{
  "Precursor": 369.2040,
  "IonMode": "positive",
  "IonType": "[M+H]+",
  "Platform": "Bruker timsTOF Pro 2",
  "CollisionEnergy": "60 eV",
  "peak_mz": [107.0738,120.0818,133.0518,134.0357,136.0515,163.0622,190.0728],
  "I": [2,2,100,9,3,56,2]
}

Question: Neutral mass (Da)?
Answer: 368.1961
Question: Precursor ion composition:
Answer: C19H25N6O2+
Question: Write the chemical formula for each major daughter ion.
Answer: 163.0622 C7H7N4O+, 134.0357 C6H4N3O+, 133.0518 C6H5N4+
Question: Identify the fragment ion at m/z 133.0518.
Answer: C6H5N4+
Question: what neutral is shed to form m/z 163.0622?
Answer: C12H18N2O
Question: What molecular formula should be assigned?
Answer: C19H24N6O2
Question: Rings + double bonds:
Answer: 11
Question: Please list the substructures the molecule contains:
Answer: amide, aniline nitrogen, benzene ring, pyrazole, pyrimidine
Question: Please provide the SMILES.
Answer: CCN(CCNC(=O)Cn1cnc2c(cnn2C)c1=O)c1ccccc1C
